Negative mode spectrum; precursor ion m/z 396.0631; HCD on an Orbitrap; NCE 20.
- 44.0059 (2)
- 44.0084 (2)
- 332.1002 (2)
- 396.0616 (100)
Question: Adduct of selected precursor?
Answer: [M-H]-
Question: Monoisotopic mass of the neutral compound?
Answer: 397.0708
Question: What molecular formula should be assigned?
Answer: C17H14F3N3O3S
Question: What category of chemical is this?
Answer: Pyrazoles
Question: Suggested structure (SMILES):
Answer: COc1ccc(-c2cc(C(F)F)nn2-c2ccc(S(N)(=O)=O)cc2)cc1F
Question: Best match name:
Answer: Deracoxib
